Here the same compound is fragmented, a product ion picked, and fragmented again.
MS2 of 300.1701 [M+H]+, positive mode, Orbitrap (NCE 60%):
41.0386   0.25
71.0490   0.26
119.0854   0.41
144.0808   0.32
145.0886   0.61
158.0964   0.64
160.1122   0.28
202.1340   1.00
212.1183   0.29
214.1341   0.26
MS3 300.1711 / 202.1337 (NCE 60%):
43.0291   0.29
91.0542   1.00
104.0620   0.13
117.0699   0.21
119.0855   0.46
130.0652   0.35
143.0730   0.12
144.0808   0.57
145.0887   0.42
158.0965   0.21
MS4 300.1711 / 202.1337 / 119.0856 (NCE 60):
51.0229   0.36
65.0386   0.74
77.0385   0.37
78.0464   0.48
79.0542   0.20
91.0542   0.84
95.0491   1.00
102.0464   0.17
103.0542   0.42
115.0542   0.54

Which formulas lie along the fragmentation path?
C17H22N3O2+, minus C5H6O2 gives C12H16N3+, minus C3H5N3 gives C9H11+
Formula: C17H21N3O2
Name: N-[3-(2,4,5-trimethylphenyl)-1H-pyrazol-5-yl]oxolane-3-carboxamide
Smiles: Cc1cc(C)c(-c2cc(NC(=O)C3CCOC3)n[nH]2)cc1C
